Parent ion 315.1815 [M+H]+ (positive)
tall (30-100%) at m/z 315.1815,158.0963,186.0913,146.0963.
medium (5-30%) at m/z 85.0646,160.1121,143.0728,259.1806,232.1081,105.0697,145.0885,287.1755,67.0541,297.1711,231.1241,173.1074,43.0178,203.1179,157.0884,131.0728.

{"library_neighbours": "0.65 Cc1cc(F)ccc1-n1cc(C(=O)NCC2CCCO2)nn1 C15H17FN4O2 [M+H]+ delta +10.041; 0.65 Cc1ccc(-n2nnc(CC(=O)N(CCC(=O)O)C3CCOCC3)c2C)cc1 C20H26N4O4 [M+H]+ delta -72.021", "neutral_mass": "314.1743", "formula": "C17H22N4O2", "smiles": "Cc1cccc(C)c1-n1nnc(C(=O)NCC2CCCO2)c1C", "name": "1-(2,6-dimethylphenyl)-5-methyl-N-((tetrahydrofuran-2-yl)methyl)-1H-1,2,3-triazole-4-carboxamide", "instrument": "Orbitrap ID-X", "collision_energy": "merged NCE 20/30/60"}
